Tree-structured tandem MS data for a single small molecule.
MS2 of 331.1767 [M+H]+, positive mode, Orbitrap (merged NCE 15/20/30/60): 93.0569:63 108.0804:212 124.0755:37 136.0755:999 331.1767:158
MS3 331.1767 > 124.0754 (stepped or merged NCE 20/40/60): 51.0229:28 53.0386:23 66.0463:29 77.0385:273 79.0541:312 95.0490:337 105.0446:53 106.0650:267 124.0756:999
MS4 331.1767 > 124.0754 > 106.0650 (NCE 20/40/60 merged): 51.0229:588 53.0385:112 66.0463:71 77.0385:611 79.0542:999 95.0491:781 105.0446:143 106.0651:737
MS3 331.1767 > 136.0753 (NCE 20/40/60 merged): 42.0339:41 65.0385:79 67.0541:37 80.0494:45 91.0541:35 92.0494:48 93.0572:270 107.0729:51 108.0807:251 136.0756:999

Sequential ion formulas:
C17H23N4O3+ -(C10H13N3O2)-> C7H10NO+ -(H2O)-> C7H8N+
C17H23N4O3+ -(C9H13N3O2)-> C8H10NO+
Formula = C17H22N4O3
Smiles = Cc1cc(C)c(CNC(=O)c2n[nH]c3c2CC(C)OC3C)c(=O)[nH]1
